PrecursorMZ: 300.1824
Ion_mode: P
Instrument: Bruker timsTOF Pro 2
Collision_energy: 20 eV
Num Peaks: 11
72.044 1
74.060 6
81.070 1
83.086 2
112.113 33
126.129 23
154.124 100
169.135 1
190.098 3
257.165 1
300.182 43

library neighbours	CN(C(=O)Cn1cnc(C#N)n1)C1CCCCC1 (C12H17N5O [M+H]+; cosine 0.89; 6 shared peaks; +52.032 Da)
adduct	[M+H]+
neutral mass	299.1746
candidate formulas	C16H21N5O (+1.7 ppm), C8H25N7O3S (+3.9 ppm), C10H23F2N5O3 (-5.9 ppm), C11H27FN3O3P (-7.6 ppm); 17 CHNOPSFCl formulas within 10 ppm
formula	C16H21N5O
smiles	C(=O)(Cn1nnc(-c2ccccc2)n1)N(C)C1CCCCC1
name	N-cyclohexyl-N-methyl-2-(5-phenyl-2H-1,2,3,4-tetrazol-2-yl)acetamide
